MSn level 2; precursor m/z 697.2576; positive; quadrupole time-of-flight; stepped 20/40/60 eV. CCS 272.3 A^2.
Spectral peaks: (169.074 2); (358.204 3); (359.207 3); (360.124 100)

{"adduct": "[2M+Na]+", "neutral_mass": "337.1339", "precursor_ion": "C36H32F2N10NaO2+", "formula": "C18H16FN5O", "rdbe": "13", "groups": "amide; benzene ring; pyridine; pyrrolidine; aryl fluoride", "smiles": "C1CCN(C(=O)c2cn(-c3ccc(F)cc3)nn2)C1c1ccccn1"}
